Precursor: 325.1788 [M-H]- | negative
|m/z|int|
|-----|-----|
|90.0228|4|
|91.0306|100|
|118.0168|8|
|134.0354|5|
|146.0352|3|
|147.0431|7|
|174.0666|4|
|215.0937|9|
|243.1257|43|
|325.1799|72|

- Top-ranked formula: C17H22N6O
- What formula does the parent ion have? C17H21N6O-
- Can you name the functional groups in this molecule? amide, tertiary amine, nitrile, piperidine, pyrazole
- Which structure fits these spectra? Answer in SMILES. c1c(C#N)c[nH]c1C(=O)NCC1CCCN(C)C1c1ccnn1C
- Instrument: Bruker timsTOF Pro 2
- CE: 40 eV
- CCS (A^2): 183.1
